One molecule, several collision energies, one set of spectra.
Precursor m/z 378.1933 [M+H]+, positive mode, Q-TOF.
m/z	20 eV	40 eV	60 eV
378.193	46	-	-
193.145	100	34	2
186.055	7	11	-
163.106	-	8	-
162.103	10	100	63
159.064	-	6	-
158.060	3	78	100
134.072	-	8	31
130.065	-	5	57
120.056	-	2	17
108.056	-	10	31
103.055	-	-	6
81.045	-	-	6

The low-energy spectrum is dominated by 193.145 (C10H17N4+), the high-energy spectrum by 158.060 (C10H8NO+).
Question: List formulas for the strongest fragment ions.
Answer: 193.145 C10H17N4+, 186.055 C11H8NO2+, 162.103 C9H12N3+, 158.060 C10H8NO+, 134.072 C7H8N3+, 130.065 C9H8N+, 120.056 C6H6N3+, 108.056 C5H6N3+
Question: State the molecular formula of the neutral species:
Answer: C21H23N5O2
Question: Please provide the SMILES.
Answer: CN(C(=O)Cc1cc2ccccc2[nH]c1=O)C1CCCN(c2cccnn2)C1
